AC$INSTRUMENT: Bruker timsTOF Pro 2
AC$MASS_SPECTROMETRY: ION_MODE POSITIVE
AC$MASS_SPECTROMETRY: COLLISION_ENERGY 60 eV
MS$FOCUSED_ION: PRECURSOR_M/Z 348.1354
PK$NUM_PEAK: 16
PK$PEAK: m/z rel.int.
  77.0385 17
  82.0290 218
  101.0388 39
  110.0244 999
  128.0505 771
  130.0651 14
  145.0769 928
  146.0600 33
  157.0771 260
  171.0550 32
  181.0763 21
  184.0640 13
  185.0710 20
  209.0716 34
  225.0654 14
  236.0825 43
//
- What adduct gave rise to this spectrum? [M+H]+
- What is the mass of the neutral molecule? 347.1270
- Which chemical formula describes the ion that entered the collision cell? C20H18N3O3+
- For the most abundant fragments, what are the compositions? 145.0769 C9H9N2+; 128.0505 C9H6N+; 110.0244 C5H4NO2+
- Calculated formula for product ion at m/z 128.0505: C9H6N+
- Determine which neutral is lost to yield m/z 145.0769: C11H9NO3
- From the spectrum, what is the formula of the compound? C20H17N3O3
- RDBE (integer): 14
- Which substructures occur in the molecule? amide; imide; benzene ring; pyridine
- Propose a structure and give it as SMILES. O=C(CN1C(=O)C2C3C=CC(C3)C2C1=O)Nc1ccc2ccccc2n1
